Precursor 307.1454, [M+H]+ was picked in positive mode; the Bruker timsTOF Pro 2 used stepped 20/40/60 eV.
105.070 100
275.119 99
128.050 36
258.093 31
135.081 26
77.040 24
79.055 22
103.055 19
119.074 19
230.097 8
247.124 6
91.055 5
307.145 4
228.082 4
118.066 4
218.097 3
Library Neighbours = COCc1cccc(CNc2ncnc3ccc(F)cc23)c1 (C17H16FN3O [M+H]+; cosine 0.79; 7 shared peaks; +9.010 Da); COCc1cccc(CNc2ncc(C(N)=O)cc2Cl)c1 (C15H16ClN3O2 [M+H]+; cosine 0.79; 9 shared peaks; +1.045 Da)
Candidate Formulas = C11H20ClFN6O (+3.3 ppm), C10H20FN6O2P (+3.9 ppm), C19H18N2O2 (+4.2 ppm); 33 CHNOPSFCl formulas within 10 ppm
Formula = C19H18N2O2
Diagnostic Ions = 91.055 = benzyl/tropylium; 77.040 = phenyl
Groups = amide, methoxy, benzene ring, pyridine
Smiles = COCc1cccc(CNC(=O)c2nccc3ccccc23)c1
